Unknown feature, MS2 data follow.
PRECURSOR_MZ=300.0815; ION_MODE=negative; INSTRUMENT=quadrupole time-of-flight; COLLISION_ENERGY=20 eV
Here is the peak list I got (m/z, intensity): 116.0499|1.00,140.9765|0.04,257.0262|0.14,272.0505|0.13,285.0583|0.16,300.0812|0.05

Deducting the [M-H]- adduct from the precursor gives 300.0815 + 1.0073 = 301.0888 Da.
Of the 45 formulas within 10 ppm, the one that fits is C15H15N3O2S (+0.9 ppm, RDBE 10).
Diagnostic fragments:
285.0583 C14H11N3O2S-, loss of a methyl radical (CH3)
272.0505 C13H10N3O2S-, loss of ethylene (C2H4)
257.0262 C12H7N3O2S-, loss of C3H7
140.9765 C4HN2O2S-, loss of C11H13N
116.0499 C8H6N-, loss of C7H8N2O2S
Our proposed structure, COc1cnc(NC(=O)N2C3CCC2c2ccccc23)s1, matches the formula C15H15N3O2S.
